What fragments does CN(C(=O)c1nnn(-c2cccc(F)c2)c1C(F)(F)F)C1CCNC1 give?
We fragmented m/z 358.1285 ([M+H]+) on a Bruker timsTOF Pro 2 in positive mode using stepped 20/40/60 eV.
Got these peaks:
MZ, int %, Ion
358.1294, 100, C15H16F4N5O+
230.0234, 46, 
182.0222, 17, 
202.0280, 16, 
210.0171, 13, 
152.0314, 5, 
99.0562, 4, C4H7N2O+
162.0158, 4, 
327.0871, 3, C14H11F4N4O+
212.0326, 3, 
101.1082, 3, C5H13N2+
271.0856, 3, 
Collision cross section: 182.8
